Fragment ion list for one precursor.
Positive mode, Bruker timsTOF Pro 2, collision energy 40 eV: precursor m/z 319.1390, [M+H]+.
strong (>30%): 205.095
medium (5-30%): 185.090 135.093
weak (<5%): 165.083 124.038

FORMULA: C13H17F3N4O2
SMILES: COCc1noc(C(C)c2c(C)nn(CC(F)(F)F)c2C)n1
